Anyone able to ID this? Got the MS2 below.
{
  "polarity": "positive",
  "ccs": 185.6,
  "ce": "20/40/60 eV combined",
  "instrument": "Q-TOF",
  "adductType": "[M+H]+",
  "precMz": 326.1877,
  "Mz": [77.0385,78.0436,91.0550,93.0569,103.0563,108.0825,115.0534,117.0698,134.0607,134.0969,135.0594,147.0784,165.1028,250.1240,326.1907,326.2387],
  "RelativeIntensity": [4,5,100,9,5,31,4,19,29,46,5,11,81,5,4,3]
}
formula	C19H23N3O2
smiles	CNC(=O)c1ccc(NC(=O)C(N)CCc2ccccc2)c(C)c1
